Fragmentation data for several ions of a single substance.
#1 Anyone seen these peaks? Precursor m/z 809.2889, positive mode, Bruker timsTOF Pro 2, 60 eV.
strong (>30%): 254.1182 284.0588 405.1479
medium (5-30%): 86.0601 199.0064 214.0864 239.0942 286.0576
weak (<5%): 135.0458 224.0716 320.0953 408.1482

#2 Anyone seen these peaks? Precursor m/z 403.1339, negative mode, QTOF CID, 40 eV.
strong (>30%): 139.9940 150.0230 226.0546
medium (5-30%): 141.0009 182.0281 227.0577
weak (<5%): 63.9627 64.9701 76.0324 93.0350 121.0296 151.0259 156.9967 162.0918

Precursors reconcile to 404.1408 from 809.2889 as [2M+H]+, 404.1412 from 403.1339 as [M-H]-.
formula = C20H24N2O5S
fragments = from the [M-H]- precursor, 226.0546 C10H12NO3S-; 182.0281 C8H8NO2S-; 150.0230 C4H8NO3S-; 139.9940 C6H4O2S-
smiles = COc1ccc(S(=O)(=O)N2CCOCC2)cc1C(=O)Nc1cc(C)cc(C)c1
name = N-(3,5-dimethylphenyl)-2-methoxy-5-(morpholine-4-sulfonyl)benzamide
